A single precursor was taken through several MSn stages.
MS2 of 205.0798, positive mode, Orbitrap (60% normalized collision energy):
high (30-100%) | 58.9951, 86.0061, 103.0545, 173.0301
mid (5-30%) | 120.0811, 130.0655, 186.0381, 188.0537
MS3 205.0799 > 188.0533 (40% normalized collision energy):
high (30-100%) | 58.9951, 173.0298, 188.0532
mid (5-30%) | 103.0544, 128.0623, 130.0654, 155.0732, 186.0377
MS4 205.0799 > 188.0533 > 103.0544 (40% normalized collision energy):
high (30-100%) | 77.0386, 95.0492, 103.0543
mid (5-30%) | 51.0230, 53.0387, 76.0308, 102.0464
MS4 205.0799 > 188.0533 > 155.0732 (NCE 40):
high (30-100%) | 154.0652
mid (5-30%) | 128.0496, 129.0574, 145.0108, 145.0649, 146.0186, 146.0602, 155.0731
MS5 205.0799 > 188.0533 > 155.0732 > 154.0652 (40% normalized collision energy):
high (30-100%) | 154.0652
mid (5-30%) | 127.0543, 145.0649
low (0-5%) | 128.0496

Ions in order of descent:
C11H13N2S+ -(H3N)-> C11H10NS+ -(C3H3NS)-> C8H7+
C11H13N2S+ -(H3N)-> C11H10NS+ -(HS)-> C11H9N+ -(H)-> C11H8N+
Q: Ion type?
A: [M+H]+
Q: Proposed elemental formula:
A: C11H12N2S
Q: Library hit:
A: (S)-2-phenyl-1-(thiazol-2-yl)ethanamine
Q: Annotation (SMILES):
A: NC(Cc1ccccc1)c1nccs1
